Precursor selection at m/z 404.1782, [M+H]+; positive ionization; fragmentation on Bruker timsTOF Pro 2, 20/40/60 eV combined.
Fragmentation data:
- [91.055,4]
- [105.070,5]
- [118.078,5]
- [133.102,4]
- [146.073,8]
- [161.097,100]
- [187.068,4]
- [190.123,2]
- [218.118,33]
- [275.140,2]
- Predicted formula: C21H23F2N3O3
- SMILES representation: CC(C)(C)c1ccc(C(=O)NCC(=O)NCC(=O)Nc2ccc(F)c(F)c2)cc1
- Record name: 2-[(4-tert-butylphenyl)formamido]-N-{[(3,4-difluorophenyl)carbamoyl]methyl}acetamide
